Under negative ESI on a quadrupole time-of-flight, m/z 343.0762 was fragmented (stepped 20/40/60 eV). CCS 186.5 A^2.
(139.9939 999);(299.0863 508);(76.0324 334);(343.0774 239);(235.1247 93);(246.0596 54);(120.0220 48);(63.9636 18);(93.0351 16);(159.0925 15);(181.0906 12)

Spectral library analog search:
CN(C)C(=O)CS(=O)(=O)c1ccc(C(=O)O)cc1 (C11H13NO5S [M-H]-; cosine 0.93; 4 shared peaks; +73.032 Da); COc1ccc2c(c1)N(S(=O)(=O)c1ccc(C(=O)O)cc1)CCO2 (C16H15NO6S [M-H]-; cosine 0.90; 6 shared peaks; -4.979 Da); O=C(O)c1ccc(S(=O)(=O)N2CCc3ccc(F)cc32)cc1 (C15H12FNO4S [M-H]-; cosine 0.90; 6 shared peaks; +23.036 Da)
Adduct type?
[M-H]-
Formula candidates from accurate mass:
C17H16N2O4S (+1.2 ppm), C13H23F2O2PS2 (-3.0 ppm), C18H9FN6O (+3.7 ppm), C13H18ClN4O3P (+8.6 ppm); 100 CHNOPSFCl formulas within 10 ppm
What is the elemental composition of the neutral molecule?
C17H16N2O4S
Give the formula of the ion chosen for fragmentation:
C17H15N2O4S-
Can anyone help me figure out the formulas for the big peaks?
299.0863 C16H15N2O2S-; 246.0596 C13H12NO2S-; 139.9939 C6H4O2S-; 120.0220 C7H4O2-; 76.0324 C6H4-
Degree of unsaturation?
11
SMILES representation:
c1cc(N(CCC#N)S(=O)(=O)c2ccc(C(=O)O)cc2)ccc1C
